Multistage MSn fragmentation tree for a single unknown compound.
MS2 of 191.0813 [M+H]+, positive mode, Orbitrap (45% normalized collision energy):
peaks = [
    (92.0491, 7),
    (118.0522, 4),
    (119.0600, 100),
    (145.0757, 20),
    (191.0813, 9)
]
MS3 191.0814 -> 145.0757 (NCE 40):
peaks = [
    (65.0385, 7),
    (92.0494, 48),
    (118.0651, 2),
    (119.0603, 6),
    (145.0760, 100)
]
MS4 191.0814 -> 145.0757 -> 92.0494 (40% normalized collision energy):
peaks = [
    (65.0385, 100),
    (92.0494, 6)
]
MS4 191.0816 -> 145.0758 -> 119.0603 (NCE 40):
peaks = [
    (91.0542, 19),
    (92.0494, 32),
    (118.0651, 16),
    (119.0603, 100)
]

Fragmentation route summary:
C10H11N2O2+ -(CH2O2)-> C9H9N2+ -(C3H3N)-> C6H6N+
C10H11N2O2+ -(CH2O2)-> C9H9N2+ -(C2H2)-> C7H7N2+
Question: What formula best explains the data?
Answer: C10H10N2O2
Question: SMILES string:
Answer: CC(C(=O)O)n1cnc2ccccc21
